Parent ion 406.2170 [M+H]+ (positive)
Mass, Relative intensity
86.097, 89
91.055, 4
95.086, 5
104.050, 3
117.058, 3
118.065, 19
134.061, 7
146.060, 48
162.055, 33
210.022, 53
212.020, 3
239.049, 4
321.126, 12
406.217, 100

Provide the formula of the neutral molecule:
C21H31N3O3S
MS2 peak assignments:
210.022 C9H8NO3S+, 146.060 C9H8NO+, 86.097 C5H12N+
Present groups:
lactam; tertiary amine; sulfonamide; benzene ring; piperidine
Identity:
2-oxo-N-{[1-(piperidin-1-yl)cyclohexyl]methyl}-1,2,3,4-tetrahydroquinoline-6-sulfonamide
Q: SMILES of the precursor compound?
O=C1CCc2cc(S(=O)(=O)NCC3(N4CCCCC4)CCCCC3)ccc2N1
MS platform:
Bruker timsTOF Pro 2
CE:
stepped 20/40/60 eV
Collision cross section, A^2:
201.6
